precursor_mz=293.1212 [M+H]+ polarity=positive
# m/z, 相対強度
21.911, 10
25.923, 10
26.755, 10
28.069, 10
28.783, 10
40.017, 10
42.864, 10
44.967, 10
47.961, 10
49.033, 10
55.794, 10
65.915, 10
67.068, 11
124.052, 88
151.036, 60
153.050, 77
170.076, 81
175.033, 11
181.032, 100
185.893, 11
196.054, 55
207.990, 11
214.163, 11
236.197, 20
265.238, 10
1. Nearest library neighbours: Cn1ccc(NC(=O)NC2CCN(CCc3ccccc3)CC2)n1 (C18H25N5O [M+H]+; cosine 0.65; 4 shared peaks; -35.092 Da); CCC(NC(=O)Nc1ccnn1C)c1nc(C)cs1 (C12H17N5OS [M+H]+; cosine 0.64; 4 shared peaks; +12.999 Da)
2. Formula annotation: C14H14F2N4O
3. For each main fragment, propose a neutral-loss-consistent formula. 151.036 C9H5F2+; 124.052 C5H6N3O+; 40.017 C2H2N+
4. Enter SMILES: O=C(NCc1cc[nH]n1)N1CCc2c(F)ccc(F)c2C1
5. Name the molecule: 5,8-difluoro-N-[(1H-pyrazol-3-yl)methyl]-1,2,3,4-tetrahydroisoquinoline-2-carboxamide
6. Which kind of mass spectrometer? Bruker timsTOF Pro 2
7. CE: 20/40/60 eV combined
8. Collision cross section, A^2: 239.8
